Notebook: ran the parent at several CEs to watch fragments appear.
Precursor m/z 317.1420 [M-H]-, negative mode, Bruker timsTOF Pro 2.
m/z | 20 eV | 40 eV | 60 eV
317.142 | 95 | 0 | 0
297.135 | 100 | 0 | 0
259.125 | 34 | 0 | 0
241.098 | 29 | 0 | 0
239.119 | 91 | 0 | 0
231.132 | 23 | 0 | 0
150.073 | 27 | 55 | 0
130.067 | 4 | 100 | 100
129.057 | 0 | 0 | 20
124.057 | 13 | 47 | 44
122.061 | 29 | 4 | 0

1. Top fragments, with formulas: 297.135 C16H17N4O2-; 150.073 C9H9FN-; 124.057 C7H7FN-
2. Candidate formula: C16H19FN4O2
3. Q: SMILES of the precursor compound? Cc1ccc(F)c(N2CCCC(n3cc(CCO)nn3)C2=O)c1
